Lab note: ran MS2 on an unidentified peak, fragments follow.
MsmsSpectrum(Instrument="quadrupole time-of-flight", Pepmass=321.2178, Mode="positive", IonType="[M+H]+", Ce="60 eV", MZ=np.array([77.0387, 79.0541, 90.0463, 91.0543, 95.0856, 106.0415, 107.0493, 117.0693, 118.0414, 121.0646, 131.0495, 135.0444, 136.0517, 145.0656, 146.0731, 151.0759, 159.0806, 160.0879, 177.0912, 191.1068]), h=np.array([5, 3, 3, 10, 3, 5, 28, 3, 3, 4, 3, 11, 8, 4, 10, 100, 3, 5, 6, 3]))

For [M+H]+ the neutral molecule weighs 321.2178 - 1.0073 = 320.2105.
Of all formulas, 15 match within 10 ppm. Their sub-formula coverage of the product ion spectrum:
C11H28N8OS -0.5 ppm, 58%
C18H28N2O3 +1.7 ppm, 100%
C13H29ClN6O +4.3 ppm, 68%
C11H25FN8O2 +6.5 ppm, 21%
Best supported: C18H28N2O3, mass error +1.7 ppm, RDBE 6.
Working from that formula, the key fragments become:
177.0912 C11H13O2+, loss of C7H16N2O
151.0759 C9H11O2+, loss of C9H18N2O
146.0731 C10H10O+, loss of C8H19N2O2
136.0517 C8H8O2+, loss of C10H21N2O
135.0444 C8H7O2+, loss of C10H22N2O
107.0493 C7H7O+, loss of C11H22N2O2; hydroxybenzyl
91.0543 C7H7+, loss of C11H22N2O3; benzyl/tropylium
Substructures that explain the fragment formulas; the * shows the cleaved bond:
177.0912 *C(*)CCc1ccc(OC)c(OC)c1
151.0759 *Cc1ccc(OC)c(OC)c1
136.0517 *c1ccc(OC)c(OC)c1
135.0444 *c1ccc(OC)c(OC)c1
These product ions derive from COc1ccc(CCC2CCCCN2C(=O)CCN)cc1OC, molecular formula C18H28N2O3.
